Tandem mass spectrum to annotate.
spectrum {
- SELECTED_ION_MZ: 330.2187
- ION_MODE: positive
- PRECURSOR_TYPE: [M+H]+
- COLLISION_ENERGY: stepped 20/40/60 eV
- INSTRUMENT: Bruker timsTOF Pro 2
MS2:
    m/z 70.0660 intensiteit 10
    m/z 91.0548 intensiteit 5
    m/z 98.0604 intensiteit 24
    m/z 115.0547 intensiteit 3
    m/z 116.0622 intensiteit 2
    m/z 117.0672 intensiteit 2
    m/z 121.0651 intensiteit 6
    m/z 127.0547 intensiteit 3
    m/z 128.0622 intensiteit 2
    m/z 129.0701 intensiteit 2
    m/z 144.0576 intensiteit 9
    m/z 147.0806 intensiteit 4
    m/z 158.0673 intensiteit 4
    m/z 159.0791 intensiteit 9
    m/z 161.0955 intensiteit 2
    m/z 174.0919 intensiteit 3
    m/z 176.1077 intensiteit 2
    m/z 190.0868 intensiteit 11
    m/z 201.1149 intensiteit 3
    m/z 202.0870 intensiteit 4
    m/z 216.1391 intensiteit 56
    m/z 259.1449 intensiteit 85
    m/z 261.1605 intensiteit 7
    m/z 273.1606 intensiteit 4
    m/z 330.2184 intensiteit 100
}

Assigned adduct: [M+H]+. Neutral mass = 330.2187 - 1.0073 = 329.2114 Da.
19 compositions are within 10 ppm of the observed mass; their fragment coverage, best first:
C19H27N3O2 +3.3 ppm, 94%
C10H29FN7O2P +3.0 ppm, 69%
C9H25F2N9O2 +4.5 ppm, 68%
C12H24FN9O +8.0 ppm, 47%
C12H27N9S +1.2 ppm, 42%
With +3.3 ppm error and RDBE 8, C19H27N3O2 fits the fragments better than the alternatives.
Fragment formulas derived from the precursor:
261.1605 C15H21N2O2+, loss of C4H7N
259.1449 C15H19N2O2+, loss of C4H9N
216.1391 C14H18NO+, loss of C5H10N2O
190.0868 C11H12NO2+, loss of C8H16N2
159.0791 C11H11O+, loss of C8H17N3O
98.0604 C5H8NO+, loss of C14H20N2O
70.0660 C4H8N+, loss of C15H20N2O2; pyrrolinium (proline/pyrrolidine immonium)
These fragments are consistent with 1-[1-cyclopropyl-2-(3-methoxyphenyl)pyrrolidin-3-yl]-3-methyl-3-(prop-2-en-1-yl)urea, C19H27N3O2 (C=CCN(C)C(=O)NC1CCN(C2CC2)C1c1cccc(OC)c1).
